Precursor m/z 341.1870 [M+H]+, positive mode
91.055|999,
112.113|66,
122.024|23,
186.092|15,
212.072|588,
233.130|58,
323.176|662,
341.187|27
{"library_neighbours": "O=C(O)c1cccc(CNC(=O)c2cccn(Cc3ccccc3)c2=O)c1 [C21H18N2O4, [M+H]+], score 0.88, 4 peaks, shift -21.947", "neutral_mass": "340.1787", "formula": "C20H24N2O3", "precursor_ion": "C20H25N2O3+", "fragments": "323.176 C20H23N2O2+; 212.072 C13H10NO2+; 91.055 C7H7+", "neutral_losses": "H2O (water) to 323.176", "groups": "amide, alcohol, benzene ring, pyridine, pyrrolidine", "smiles": "CC(C)(O)C1CCCN1C(=O)c1ccc(OCc2ccccc2)nc1", "instrument": "Bruker timsTOF Pro 2", "collision_energy": "20/40/60 eV combined", "ccs": "188.8"}
